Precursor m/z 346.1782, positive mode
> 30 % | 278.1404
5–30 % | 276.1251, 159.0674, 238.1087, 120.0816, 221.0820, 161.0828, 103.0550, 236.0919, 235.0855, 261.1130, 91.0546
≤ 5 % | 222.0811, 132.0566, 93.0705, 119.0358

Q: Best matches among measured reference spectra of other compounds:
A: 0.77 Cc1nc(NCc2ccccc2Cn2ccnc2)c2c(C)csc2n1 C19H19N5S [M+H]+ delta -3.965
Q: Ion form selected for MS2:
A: [M+H]+
Q: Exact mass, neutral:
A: 345.1702
Q: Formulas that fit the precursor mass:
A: C19H19N7 (+2.1 ppm), C12H28FN3O5S (-7.1 ppm), C16H23N7S (-7.7 ppm); 48 CHNOPSFCl formulas within 10 ppm
Q: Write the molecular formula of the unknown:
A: C19H19N7
Q: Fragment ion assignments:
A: 278.1404 C16H16N5+; 276.1251 C16H14N5+; 238.1087 C13H12N5+; 221.0820 C13H9N4+; 161.0828 C8H9N4+; 159.0674 C8H7N4+; 120.0816 C8H10N+; 103.0550 C8H7+
Q: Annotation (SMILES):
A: c1ccc(Cn2ccnc2)c(CNc2ncnc3c2ncn3C2CC2)c1
Q: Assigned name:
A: 9-cyclopropyl-N-({2-[(1H-imidazol-1-yl)methyl]phenyl}methyl)-9H-purin-6-amine
Q: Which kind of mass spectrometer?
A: Bruker timsTOF Pro 2
Q: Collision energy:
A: 40 eV
Q: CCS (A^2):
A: 180.8
